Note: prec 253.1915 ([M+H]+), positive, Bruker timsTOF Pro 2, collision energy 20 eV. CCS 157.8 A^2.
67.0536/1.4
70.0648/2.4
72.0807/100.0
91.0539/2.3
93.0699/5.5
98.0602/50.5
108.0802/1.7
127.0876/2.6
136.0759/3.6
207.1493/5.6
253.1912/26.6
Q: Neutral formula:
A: C14H24N2O2
Q: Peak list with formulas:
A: 207.1493 C12H19N2O+, 136.0759 C8H10NO+, 98.0602 C5H8NO+, 93.0699 C7H9+, 72.0807 C4H10N+
Q: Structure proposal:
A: CCOC1CC(NC(=O)N(C)C2CC2)C12CCC2
